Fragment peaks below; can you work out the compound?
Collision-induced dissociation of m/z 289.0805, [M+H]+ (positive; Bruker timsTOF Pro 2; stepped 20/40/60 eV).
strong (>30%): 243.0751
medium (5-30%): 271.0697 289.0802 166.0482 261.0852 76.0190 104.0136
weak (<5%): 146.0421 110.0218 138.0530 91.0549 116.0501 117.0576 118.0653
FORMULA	C12H11F3N2O3
SMILES	C(=C)CN(CC(F)(F)F)C(=O)c1ccnc(C(=O)O)c1
NAME	4-[(prop-2-en-1-yl)(2,2,2-trifluoroethyl)carbamoyl]pyridine-2-carboxylic acid
